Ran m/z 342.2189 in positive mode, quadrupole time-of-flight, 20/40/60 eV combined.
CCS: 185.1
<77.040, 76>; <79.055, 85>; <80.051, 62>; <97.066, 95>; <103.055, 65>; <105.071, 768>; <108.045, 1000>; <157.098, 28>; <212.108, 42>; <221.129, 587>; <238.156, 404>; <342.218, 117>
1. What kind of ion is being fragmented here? [M+H]+
2. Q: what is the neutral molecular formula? C20H27N3O2
3. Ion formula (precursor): C20H28N3O2+
4. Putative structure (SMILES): c1(C(C)NC2(CNC(=O)c3cccn3C)CCOCC2)ccccc1
5. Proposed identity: 1-methyl-N-({4-[(1-phenylethyl)amino]oxan-4-yl}methyl)-1H-pyrrole-2-carboxamide
